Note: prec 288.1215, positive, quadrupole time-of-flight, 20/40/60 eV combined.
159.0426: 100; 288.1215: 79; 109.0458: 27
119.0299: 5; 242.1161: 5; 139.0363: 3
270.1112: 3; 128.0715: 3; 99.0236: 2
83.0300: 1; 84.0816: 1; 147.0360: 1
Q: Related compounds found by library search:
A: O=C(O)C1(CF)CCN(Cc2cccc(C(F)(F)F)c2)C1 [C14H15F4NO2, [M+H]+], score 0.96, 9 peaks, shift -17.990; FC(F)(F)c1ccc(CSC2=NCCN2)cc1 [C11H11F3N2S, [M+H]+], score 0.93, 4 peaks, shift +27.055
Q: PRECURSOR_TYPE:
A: [M+H]+
Q: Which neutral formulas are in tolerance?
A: C7H16F3N7S (+0.8 ppm), C14H16F3NO2 (+3.2 ppm), C9H23ClN3O3P (-8.1 ppm), C10H23Cl2N3O2 (-8.7 ppm); 32 CHNOPSFCl formulas within 10 ppm
Q: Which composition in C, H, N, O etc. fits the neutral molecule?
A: C14H16F3NO2
Q: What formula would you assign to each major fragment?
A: 270.1112 C14H15F3NO+; 242.1161 C13H15F3N+; 159.0426 C8H6F3+; 128.0715 C6H10NO2+
Q: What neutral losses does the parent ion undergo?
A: H2O (water) to 270.1112; CH2O2 (formic acid (or H2O + CO)) to 242.1161
Q: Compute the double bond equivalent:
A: 6
Q: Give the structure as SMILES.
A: C(c1cccc(C(F)(F)F)c1)N1CCCC(C(=O)O)C1
